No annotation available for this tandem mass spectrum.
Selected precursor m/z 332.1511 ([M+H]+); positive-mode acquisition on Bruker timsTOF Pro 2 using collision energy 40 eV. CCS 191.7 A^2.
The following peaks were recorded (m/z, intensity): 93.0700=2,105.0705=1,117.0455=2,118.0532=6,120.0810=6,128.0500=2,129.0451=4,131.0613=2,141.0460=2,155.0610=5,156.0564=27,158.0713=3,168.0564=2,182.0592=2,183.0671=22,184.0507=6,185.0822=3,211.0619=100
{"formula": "C19H17N5O", "groups": "amide; aniline nitrogen; nitrile; benzene ring; pyrazole", "smiles": "CCc1ccc(NC(=O)c2ccc(-n3ncc(C#N)c3N)cc2)cc1"}
